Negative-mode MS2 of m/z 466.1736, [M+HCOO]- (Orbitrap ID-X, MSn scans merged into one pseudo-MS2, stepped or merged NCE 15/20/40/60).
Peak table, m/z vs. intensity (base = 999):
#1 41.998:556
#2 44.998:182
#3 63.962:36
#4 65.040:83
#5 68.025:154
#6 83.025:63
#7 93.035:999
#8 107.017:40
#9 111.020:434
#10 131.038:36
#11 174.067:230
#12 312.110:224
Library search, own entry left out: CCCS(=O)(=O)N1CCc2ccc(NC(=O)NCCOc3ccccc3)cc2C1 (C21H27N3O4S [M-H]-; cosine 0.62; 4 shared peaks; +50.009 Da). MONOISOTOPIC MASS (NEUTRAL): 421.1750. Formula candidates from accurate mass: C11H28FN7O7S (-0.2 ppm), C14H25ClFN9O3 (+0.3 ppm), C22H23N5O4 (+0.9 ppm), C19H30ClF2N3OS (-2.9 ppm), C13H28N9O3PS (-4.6 ppm); 65 CHNOPSFCl formulas within 5 ppm. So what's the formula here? C22H23N5O4. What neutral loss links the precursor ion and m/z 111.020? C19H21N3O4. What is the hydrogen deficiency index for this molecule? 14. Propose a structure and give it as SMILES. N(CC(=O)N1CC(n2cc(COc3ccccc3)nn2)C1)C(=O)OCc1ccccc1.
